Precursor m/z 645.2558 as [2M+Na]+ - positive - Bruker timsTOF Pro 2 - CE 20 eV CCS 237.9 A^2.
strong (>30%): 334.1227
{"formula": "C16H19F2NO3"}
